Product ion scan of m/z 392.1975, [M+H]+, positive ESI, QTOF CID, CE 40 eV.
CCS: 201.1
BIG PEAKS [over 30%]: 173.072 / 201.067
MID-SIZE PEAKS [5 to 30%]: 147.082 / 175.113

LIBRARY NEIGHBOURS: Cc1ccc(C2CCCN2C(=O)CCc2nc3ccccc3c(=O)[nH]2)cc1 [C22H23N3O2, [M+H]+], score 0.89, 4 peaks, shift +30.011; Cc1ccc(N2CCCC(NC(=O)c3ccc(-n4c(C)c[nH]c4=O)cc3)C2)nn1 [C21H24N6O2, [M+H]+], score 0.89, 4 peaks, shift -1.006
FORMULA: C23H25N3O3
PRECURSOR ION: C23H26N3O3+
SMILES: CCOc1ccc(C2CCCN2C(=O)CCc2nc3ccccc3c(=O)[nH]2)cc1
